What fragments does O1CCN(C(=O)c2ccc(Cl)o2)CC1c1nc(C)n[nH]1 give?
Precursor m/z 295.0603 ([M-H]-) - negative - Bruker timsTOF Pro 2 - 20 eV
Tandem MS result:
intense (above 30% of base peak):
167.094 [C7H11N4O-] 259.084 [C12H11N4O3-] 295.061 [C12H12ClN4O3-]
moderate (5-30%):
100.980 [C4H2ClO-] 124.052 [C5H6N3O-] 144.970 149.083 [C7H9N4-]
Ion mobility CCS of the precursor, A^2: 166.6
